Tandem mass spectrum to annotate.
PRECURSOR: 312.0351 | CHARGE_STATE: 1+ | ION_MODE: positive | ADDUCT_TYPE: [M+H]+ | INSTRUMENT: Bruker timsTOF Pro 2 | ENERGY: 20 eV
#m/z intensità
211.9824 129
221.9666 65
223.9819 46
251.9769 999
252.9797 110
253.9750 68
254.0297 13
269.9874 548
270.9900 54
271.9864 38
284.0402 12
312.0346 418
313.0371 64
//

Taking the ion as [M+H]+, the neutral mass is 312.0351 - 1.0073 = 311.0278 Da.
Allowing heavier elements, C12H14BrN3O2 fits at +2.8 ppm (RDBE 7).
Which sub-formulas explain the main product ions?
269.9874 C9H9BrN3O2+, loss of propene (C3H6)
251.9769 C9H7BrN3O+, loss of C3H8O
223.9819 C8H7BrN3+, loss of C4H8O2
221.9666 C8H5BrN3+, loss of C4H10O2
211.9824 C7H7BrN3+, loss of C5H8O2
Fragment-to-structure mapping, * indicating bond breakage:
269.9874 *OCC(=O)Nc1cc(Br)c2cc[nH]c2n1
251.9769 *CC(=O)Nc1cc(Br)c2cc[nH]c2n1
211.9824 *Nc1cc(Br)c2cc[nH]c2n1
Best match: CC(C)OCC(=O)Nc1cc(Br)c2cc[nH]c2n1 [C12H14BrN3O2]
